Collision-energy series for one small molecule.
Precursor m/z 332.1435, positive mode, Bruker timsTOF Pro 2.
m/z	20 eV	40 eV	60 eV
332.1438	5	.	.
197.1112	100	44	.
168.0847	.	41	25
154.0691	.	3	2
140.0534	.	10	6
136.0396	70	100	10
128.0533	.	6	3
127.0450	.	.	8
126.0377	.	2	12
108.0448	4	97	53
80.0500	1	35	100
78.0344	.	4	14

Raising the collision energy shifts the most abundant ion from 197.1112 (C10H17N2S+) to 80.0500 (C5H6N+).
{"adduct": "[M+H]+", "fragments": "197.1112 C10H17N2S+; 168.0847 C9H14NS+; 140.0534 C7H10NS+; 136.0396 C7H6NO2+; 126.0377 C6H8NS+; 108.0448 C6H6NO+; 80.0500 C5H6N+; 78.0344 C5H4N+", "formula": "C17H21N3O2S", "smiles": "CCc1csc(C2CCCN(C(=O)Cn3ccccc3=O)C2)n1"}
